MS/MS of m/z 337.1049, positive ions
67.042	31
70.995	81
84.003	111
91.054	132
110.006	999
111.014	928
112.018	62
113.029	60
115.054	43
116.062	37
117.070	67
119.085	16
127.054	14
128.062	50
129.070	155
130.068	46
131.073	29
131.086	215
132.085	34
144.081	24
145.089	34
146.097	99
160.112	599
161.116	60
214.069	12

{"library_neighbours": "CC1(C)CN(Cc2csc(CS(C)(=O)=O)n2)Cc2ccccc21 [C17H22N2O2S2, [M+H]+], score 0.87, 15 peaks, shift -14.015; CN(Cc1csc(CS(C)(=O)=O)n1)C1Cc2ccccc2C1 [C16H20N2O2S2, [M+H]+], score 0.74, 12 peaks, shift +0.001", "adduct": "[M+H]+", "neutral_mass": "336.0966", "formula": "C16H20N2O2S2", "smiles": "CS(=O)(=O)Cc1nc(CN2CCc3ccccc3CC2)cs1", "instrument": "Bruker timsTOF Pro 2", "collision_energy": "60 eV", "ccs": "173.8"}
